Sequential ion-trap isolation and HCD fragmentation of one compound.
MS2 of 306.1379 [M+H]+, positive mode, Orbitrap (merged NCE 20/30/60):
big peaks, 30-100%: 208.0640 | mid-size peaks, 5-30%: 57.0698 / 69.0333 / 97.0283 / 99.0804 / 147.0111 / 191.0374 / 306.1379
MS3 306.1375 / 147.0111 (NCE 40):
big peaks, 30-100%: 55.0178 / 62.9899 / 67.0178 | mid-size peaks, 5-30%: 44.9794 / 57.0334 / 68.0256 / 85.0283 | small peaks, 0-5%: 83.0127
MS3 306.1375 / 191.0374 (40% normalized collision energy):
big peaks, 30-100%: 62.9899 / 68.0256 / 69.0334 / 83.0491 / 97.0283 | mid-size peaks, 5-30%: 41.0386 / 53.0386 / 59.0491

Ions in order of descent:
C13H24NO5S+, minus C8H17NO2 gives C5H7O3S+
C13H24NO5S+, minus C6H13NO gives C7H11O4S+
So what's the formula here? C13H23NO5S
Compound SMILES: COC(=O)C1(CNC(=O)CC(C)(C)C)CC1S(C)(=O)=O
What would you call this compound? rac-methyl (1R,2R)-1-[(3,3-dimethylbutanamido)methyl]-2-methanesulfonylcyclopropane-1-carboxylate
